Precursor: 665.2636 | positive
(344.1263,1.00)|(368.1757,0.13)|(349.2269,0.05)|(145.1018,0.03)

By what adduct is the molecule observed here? [2M+Na]+. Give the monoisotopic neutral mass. 321.1365. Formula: C20H19NO3. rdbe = 12. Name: 1-(5-methoxy-2-methyl-1-benzofuran-3-carbonyl)-2-methyl-2,3-dihydro-1H-indole. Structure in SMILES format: COc1ccc2oc(C)c(C(=O)N3c4ccccc4CC3C)c2c1. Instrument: Bruker timsTOF Pro 2. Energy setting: stepped 20/40/60 eV. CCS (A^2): 256.5.
